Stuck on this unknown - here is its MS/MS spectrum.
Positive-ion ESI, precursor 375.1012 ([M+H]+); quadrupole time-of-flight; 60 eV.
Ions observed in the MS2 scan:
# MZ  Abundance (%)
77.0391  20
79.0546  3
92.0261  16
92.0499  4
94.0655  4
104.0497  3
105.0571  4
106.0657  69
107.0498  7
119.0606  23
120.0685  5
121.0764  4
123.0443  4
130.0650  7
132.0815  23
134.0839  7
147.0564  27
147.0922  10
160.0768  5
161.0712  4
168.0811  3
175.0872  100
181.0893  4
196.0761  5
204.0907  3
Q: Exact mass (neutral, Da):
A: 374.0936
Q: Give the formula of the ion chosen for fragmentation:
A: C18H19N2O5S+
Q: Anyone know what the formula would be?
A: C18H18N2O5S
Q: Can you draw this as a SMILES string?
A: COc1ccc(S(=O)(=O)Nc2ccc(CN3C(=O)CCC3=O)cc2)cc1
